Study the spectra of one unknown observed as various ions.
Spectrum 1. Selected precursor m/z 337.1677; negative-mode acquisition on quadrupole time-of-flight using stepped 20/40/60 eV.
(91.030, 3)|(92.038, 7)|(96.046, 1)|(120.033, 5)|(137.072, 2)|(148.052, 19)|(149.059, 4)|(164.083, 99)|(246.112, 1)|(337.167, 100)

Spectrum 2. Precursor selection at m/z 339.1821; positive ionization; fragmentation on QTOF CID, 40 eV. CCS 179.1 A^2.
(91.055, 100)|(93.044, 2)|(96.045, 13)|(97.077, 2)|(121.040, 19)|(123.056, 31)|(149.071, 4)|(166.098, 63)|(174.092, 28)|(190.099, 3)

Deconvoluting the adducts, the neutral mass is 338.1750 from 337.1677 as [M-H]-, 338.1748 from 339.1821 as [M+H]+.
- Molecular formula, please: C19H22N4O2
- Fragment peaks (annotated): from the [M-H]- precursor, 164.083 C8H10N3O-, 148.052 C7H6N3O-, 120.033 C6H4N2O-, 92.038 C5H4N2-
- SMILES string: CN(C)C(=O)c1ccc(NC2CC(=O)N(Cc3ccccc3)C2)nc1
